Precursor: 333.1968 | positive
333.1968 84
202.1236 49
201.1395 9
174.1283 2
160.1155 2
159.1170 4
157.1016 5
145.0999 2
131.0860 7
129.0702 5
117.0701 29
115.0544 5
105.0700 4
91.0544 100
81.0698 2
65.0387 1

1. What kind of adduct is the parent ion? [M+H]+
2. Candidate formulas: C22H24N2O (+2.0 ppm), C14H28F4N2S (-4.2 ppm), C16H29ClN2O3 (+8.6 ppm); 26 CHNOPSFCl formulas within 10 ppm
3. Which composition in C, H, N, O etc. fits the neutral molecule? C22H24N2O
4. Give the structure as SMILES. O=C(NCC#Cc1ccccc1)N1CCC(Cc2ccccc2)CC1
5. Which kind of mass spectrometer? Bruker timsTOF Pro 2
6. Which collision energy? 20/40/60 eV combined
7. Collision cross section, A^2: 189.3
